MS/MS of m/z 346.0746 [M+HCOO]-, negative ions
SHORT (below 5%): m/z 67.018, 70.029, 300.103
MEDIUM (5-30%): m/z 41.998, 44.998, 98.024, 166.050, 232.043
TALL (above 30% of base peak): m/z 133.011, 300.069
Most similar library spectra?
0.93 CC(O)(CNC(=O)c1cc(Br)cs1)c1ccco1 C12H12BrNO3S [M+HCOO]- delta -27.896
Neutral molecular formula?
C16H15NO3S
Assigned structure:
C(C)(O)(CNC(=O)c1cc2ccccc2s1)c1ccco1
MS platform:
Orbitrap ID-X
Energy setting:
stepped or merged NCE 15/20/60
